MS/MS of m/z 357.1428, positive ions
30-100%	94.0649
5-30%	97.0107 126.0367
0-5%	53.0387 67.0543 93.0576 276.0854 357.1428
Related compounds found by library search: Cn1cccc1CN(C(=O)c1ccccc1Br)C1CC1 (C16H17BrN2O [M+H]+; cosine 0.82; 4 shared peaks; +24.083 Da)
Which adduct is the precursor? [M+H]+
Formula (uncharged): C20H21FN2OS
Equivalents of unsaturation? 11
List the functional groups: amide; benzene ring; thiophene; aryl fluoride
Annotated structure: Cn1cccc1CN(Cc1cccs1)C(=O)CCc1ccccc1F
Instrument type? Orbitrap ID-X
CE: NCE 15/20/60 merged
